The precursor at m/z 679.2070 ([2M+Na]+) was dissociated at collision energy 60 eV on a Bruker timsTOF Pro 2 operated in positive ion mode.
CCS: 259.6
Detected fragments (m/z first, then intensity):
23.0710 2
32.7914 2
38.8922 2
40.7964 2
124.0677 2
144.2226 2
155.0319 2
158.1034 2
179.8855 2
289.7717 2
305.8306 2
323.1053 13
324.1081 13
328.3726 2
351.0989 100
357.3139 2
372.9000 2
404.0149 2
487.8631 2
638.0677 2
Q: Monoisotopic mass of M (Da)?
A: 328.1093
Q: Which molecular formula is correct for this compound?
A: C14H20N2O5S
Q: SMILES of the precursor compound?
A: CC(C)Oc1cncc(S(=O)(=O)N2CCCC2(C)C(=O)O)c1
Q: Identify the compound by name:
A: 2-methyl-1-{[5-(propan-2-yloxy)pyridin-3-yl]sulfonyl}pyrrolidine-2-carboxylic acid
